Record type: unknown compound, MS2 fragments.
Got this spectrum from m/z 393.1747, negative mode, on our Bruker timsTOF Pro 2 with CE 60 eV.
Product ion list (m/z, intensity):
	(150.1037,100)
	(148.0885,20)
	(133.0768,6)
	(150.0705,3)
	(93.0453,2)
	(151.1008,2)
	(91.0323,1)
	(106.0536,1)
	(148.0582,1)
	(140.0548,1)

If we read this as [M+HCOO]-, the neutral should be 393.1747 - 44.9982 = 348.1765 Da.
Taking C18H22F2N4O from the 45 candidates at 10 ppm (+0.9 ppm error, RDBE 9).
Main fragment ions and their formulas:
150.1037 C8H12N3-, loss of C11H11F2NO3
150.0705 C9H9FN-, loss of C10H14FN3O3
148.0885 C8H10N3-, loss of C11H13F2NO3
133.0768 C8H9N2-, loss of C11H14F2N2O3
Cleavage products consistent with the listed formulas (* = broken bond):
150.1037 *N1CCC(c2ccn[nH]2)CC1
148.0885 *N1CCC(c2ccn[nH]2)CC1
133.0768 *CCC(CC*)c1ccn[nH]1
Assigned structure CC(CNC(=O)N1CCC(c2ccn[nH]2)CC1)c1ccc(F)cc1F; molecular formula C18H22F2N4O.
